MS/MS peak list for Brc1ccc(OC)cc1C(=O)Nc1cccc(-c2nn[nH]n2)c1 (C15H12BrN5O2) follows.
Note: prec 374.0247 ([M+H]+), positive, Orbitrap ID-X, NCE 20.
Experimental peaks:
135.0438	16	C8H7O2+
135.0552	4
160.0503	17
186.9751	4	C7H8BrO+
212.9545	100	C8H6BrO2+
267.1001	5
346.0181	33
374.0250	5	C15H13BrN5O2+
